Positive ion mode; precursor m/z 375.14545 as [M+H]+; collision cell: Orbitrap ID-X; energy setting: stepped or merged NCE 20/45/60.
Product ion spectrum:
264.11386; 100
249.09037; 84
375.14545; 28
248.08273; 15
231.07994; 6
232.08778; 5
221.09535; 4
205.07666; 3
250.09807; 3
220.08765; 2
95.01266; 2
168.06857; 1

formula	C21H18N4O3
smiles	COc1ccc2c(n1)c(CCNC(=O)c1ccco1)c1n2Cc2cccnc2-1
name	nmdpef
